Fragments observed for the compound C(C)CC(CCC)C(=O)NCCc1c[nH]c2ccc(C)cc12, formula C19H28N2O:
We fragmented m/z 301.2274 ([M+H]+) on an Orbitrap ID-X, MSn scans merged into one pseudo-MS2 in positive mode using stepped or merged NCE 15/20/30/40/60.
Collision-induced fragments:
158.096;100 "C11H12N+", 143.073;61 "C10H9N+", 57.070;30 "C4H9+", 175.123;19 "C11H15N2+", 301.227;19 "C19H29N2O+", 115.054;17 "C9H7+", 142.065;10 "C10H8N+", 117.057;10 "C8H7N+", 116.062;8, 284.201;8 "C19H26NO+", 91.054;6 "C7H7+", 89.038;5, 90.046;4, 131.085;4, 157.089;3 "C11H11N+"
